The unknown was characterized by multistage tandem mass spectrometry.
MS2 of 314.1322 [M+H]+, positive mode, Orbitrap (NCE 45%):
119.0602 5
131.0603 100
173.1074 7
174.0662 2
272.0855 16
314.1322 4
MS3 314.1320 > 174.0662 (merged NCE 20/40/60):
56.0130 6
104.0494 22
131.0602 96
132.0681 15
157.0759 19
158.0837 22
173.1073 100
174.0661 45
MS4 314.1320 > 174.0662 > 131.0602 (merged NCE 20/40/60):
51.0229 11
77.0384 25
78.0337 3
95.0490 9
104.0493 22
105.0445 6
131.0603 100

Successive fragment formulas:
C17H20N3OS+ -(C8H12S)-> C9H8N3O+ -(CHNO)-> C8H7N2+
Empirical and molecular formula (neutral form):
C17H19N3OS
Proposed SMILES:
CC(C)n1cnc2cc(CNC(=O)Cc3ccsc3)ccc21
Annotated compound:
N-{[1-(PROPAN-2-YL)-1H-1,3-BENZODIAZOL-5-YL]METHYL}-2-(THIOPHEN-3-YL)ACETAMIDE
